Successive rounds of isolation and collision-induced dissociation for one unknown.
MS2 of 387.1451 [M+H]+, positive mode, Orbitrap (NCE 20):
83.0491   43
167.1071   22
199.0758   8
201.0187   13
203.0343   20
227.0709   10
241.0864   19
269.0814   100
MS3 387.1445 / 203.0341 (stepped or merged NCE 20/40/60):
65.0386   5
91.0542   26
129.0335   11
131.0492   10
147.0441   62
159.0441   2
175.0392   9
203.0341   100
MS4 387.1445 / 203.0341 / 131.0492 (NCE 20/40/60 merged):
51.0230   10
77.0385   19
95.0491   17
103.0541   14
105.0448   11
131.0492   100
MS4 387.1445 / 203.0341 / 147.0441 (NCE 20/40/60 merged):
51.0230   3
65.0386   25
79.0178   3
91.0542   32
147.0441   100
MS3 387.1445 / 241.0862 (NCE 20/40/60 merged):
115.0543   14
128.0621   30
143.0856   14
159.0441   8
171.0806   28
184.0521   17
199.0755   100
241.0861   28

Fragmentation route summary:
C21H23O7+, minus C10H16O3 gives C11H7O4+, minus C2O3 gives C9H7O+
C21H23O7+, minus C10H16O3 gives C11H7O4+, minus C2O2 gives C9H7O2+
C21H23O7+, minus C6H10O4 gives C15H13O3+
FORMULA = C21H22O7
NAME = Tomasin
SMILES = C(C)(=CC)C(=O)OC(COc1c2occc2cc2ccc(=O)oc12)C(C)(C)O
